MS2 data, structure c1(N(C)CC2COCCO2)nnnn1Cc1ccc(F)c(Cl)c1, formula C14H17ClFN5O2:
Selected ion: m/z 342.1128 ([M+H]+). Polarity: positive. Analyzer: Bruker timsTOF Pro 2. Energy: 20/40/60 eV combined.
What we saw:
342.1135:278 254.0611:74 143.0063:999 116.9906:25 108.0372:34 107.0298:72
